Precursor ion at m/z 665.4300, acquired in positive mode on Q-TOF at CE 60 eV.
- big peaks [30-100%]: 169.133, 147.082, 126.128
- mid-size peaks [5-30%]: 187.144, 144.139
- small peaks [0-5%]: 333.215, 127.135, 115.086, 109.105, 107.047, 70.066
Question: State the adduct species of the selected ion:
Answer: [2M+H]+
Question: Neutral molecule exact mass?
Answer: 332.2100
Question: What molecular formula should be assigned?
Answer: C19H28N2O3
Question: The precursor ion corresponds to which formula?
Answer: C38H57N4O6+
Question: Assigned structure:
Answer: COc1cccc2c1CCC2NC(=O)N1CC(C)(C)OC(C)(C)C1
